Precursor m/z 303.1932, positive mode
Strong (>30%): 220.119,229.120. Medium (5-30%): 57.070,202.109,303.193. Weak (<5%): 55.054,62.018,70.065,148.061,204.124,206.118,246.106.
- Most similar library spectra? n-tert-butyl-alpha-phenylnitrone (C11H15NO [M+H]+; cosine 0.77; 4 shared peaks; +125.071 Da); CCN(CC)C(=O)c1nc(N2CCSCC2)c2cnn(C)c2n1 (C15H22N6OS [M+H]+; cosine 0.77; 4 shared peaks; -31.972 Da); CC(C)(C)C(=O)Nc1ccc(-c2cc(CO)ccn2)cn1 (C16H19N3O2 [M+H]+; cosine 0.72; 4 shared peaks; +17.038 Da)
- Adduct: [M+H]+
- Which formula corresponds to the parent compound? C15H22N6O
- Write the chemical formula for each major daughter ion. 229.120 C11H13N6+; 220.119 C10H14N5O+; 202.109 C10H12N5+; 57.070 C4H9+
- SMILES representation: CC(C)CNC(=O)c1nc(N2CCCC2)c2cnn(C)c2n1
- MS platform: Orbitrap ID-X
- Which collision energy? NCE 45
